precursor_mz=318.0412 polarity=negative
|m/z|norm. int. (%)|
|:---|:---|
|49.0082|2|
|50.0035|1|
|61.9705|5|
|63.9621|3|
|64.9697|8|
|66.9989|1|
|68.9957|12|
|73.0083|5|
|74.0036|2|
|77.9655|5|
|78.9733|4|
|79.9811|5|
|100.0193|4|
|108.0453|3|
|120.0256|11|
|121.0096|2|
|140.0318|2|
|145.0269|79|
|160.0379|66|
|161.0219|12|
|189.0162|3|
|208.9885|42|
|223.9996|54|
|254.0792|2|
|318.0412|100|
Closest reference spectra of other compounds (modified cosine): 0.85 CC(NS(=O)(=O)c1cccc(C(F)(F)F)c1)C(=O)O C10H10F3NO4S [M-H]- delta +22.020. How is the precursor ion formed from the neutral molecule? [M-H]-. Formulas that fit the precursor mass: C19H13NS2 (-1.5 ppm), C13H12F3NO3S (-1.6 ppm), C13H10ClN5O3 (+3.9 ppm), C8H15F2N3O4S2 (+4.0 ppm); 32 CHNOPSFCl formulas within 5 ppm. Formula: C13H12F3NO3S. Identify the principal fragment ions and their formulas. 223.9996 C7H5F3NO2S-, 208.9885 C7H4F3O2S-, 145.0269 C7H4F3-. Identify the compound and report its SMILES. S(=O)(=O)(NCCc1ccoc1)c1cccc(C(F)(F)F)c1. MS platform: Orbitrap ID-X, MSn scans merged into one pseudo-MS2. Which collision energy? stepped or merged NCE 20/40/45/60.
